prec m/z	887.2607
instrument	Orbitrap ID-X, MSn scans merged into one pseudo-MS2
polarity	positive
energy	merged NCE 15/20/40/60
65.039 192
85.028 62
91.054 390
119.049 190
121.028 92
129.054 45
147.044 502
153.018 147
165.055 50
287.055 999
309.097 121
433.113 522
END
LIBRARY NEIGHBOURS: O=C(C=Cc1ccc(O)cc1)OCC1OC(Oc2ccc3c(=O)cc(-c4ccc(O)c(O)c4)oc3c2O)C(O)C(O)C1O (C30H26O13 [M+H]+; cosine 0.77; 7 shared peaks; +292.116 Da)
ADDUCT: [M+H]+
NEUTRAL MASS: 886.2532
FORMULA: C42H46O21
PRECURSOR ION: C42H47O21+
FRAGMENTS: 433.113 C21H21O10+; 147.044 C9H7O2+; 119.049 C8H7O+; 91.054 C7H7+; 65.039 C5H5+
NP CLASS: Shikimates and Phenylpropanoids > Flavonoids
SMILES: OC1C(O)C(C)OC(OCC2OC(Oc3c(-c4ccc(O)cc4)oc4cc(OC5OC(C)C(O)C(O)C5O)cc(O)c4c3=O)C(O)C(O)C2OC(=O)C=Cc2ccc(O)cc2)C1O
REPORTED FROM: Eustoma exaltatum
